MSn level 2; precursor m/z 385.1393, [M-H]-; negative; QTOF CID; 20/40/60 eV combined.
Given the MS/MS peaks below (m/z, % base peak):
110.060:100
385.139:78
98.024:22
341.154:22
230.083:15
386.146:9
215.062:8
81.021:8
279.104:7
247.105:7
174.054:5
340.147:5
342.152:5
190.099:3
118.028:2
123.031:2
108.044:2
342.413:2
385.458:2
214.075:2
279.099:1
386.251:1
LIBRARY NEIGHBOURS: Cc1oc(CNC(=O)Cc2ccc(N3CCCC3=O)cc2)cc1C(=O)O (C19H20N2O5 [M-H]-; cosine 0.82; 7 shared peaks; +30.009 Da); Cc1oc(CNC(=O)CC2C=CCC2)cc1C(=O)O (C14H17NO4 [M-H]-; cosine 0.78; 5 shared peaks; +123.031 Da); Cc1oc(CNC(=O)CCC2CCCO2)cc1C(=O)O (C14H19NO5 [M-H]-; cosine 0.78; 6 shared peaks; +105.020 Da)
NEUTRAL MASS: 386.1478
CANDIDATE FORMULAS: C12H23F5N2O6 (-2.7 ppm), C20H22N2O6 (-3.1 ppm), C11H27ClN8OS2 (+7.2 ppm), C18H27O7P (-7.4 ppm), C18H27ClN2O3S (+9.0 ppm); 118 CHNOPSFCl formulas within 10 ppm
FORMULA: C20H22N2O6
FRAGMENTS: 341.154 C19H21N2O4-; 340.147 C19H20N2O4-; 230.083 C13H12NO3-; 110.060 C6H8NO-; 98.024 C4H4NO2-
SMILES: COc1ccc(CN2CC(C(=O)NCc3cc(C(=O)O)c(C)o3)CC2=O)cc1
